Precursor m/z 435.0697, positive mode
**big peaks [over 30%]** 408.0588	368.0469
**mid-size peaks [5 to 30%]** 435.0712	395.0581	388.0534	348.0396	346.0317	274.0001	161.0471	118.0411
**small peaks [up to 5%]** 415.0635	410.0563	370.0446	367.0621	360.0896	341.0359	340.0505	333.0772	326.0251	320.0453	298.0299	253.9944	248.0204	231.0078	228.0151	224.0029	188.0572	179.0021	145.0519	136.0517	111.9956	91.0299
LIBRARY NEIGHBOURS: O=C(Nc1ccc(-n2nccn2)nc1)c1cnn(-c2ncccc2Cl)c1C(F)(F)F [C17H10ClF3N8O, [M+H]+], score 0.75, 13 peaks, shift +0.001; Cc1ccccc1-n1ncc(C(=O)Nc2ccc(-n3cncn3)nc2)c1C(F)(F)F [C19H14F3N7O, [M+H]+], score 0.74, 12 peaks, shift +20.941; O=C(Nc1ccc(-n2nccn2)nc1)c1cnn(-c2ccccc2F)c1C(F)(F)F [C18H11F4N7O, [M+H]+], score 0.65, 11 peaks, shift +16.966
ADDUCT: [M+H]+
FORMULA: C17H10ClF3N8O
SMILES: O=C(Nc1ccc(-n2cncn2)nc1)c1cnn(-c2ncccc2Cl)c1C(F)(F)F
INSTRUMENT: Bruker timsTOF Pro 2
COLLISION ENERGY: 40 eV
CCS: 204.5
